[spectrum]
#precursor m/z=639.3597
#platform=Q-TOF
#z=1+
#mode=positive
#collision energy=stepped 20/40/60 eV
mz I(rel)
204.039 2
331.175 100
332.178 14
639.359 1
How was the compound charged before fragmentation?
[2M+Na]+
Neutral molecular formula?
C15H24N4O3
Give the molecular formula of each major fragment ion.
331.175 C15H24N4NaO3+
Which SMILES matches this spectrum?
COC(=O)c1cc(NC(=O)N2CCC(C(C)C)CC2)nn1C
